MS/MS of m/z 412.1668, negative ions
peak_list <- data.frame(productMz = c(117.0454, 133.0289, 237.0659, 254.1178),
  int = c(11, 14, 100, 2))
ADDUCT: [M-H]-
CANDIDATE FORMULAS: C25H23N3O3 (+0.3 ppm), C17H24F5N3O3 (+0.7 ppm), C22H27ClF3NO (+1.8 ppm), C22H30ClF2NS (-3.6 ppm); 60 CHNOPSFCl formulas within 5 ppm
FORMULA: C25H23N3O3
SMILES: CCc1cccc(C)c1NC(=O)COc1ccccc1C(=O)Nc1ccc(C#N)cc1
INSTRUMENT: Orbitrap ID-X
COLLISION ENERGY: NCE 30
